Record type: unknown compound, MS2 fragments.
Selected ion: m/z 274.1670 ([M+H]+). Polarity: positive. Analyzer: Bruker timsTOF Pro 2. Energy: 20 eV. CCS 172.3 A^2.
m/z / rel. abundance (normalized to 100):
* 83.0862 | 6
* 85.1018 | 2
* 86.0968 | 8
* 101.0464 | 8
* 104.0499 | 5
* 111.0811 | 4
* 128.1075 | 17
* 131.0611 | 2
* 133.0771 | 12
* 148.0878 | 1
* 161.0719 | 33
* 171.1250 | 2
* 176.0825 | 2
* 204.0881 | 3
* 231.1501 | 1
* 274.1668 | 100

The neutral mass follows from [M+H]+ as 274.1670 - 1.0073 = 273.1597 Da.
10 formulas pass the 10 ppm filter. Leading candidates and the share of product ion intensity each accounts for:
C11H20FN5O2 -1.4 ppm, 46%
C14H19N5O +2.8 ppm, 100%
C12H24N3O2P -3.3 ppm, 38%
C13H23NO5 +7.7 ppm, 40%
C11H23N5OS -9.5 ppm, 44%
Best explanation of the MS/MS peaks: C14H19N5O (+2.8 ppm, RDBE 8).
Major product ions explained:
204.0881 C9H10N5O+, loss of C5H10
128.1075 C7H14NO+, loss of C7H6N4
111.0811 C7H11O+, loss of C7H9N5
86.0968 C5H12N+, loss of C9H8N4O
Thus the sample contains N-(2-methylbutan-2-yl)-2-(5-phenyl-2H-1,2,3,4-tetrazol-2-yl)acetamide (C14H19N5O), drawn as CCC(C)(C)NC(=O)Cn1nnc(-c2ccccc2)n1.
Some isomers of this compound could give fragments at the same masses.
